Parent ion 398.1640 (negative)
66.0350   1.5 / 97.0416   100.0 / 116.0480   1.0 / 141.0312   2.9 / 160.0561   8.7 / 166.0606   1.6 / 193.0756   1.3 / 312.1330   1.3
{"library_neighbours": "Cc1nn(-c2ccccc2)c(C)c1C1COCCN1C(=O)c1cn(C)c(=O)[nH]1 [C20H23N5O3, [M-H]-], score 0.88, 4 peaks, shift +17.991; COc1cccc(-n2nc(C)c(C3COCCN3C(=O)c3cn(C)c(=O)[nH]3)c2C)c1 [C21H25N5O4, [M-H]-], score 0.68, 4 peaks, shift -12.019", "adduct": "[M-H]-", "neutral_mass": "399.1707", "formula": "C20H22FN5O3", "fragments": "160.0561 C10H7FN-", "smiles": "Cc1nn(-c2ccccc2F)c(C)c1C1COCCN1C(=O)c1cn(C)c(=O)[nH]1", "instrument": "Bruker timsTOF Pro 2", "collision_energy": "60 eV", "ccs": "197.8"}
